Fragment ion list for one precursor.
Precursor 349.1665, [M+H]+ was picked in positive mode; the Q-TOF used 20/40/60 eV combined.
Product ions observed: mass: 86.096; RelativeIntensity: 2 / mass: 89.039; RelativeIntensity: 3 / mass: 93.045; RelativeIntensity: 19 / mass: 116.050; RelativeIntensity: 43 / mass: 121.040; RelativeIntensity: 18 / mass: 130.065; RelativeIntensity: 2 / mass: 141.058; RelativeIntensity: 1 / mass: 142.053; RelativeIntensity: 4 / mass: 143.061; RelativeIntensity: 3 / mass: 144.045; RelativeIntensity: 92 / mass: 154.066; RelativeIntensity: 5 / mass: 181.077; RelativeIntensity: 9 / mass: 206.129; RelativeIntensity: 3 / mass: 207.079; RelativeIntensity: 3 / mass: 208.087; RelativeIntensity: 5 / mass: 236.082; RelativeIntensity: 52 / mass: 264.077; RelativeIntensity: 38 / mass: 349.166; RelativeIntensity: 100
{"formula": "C20H20N4O2", "smiles": "O=C(Nc1ccc(C(=O)N2CCCCC2)nc1)c1cccc2cc[nH]c12"}
